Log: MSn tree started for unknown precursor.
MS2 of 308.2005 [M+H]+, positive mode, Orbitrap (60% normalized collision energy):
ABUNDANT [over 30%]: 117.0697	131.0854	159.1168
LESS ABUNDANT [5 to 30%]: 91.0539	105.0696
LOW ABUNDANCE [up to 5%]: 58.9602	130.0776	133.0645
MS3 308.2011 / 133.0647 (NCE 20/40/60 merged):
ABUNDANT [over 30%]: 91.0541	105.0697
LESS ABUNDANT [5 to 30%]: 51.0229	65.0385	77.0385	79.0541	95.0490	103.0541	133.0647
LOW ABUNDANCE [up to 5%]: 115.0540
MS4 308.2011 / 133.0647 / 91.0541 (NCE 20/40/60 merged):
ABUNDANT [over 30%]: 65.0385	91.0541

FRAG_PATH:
C21H26NO+, minus C12H17N gives C9H9O+, minus C2H2O gives C7H7+
1. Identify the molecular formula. C21H25NO
2. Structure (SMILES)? CC(NC(=O)CCc1ccccc1)c1ccc2c(c1)CCCC2
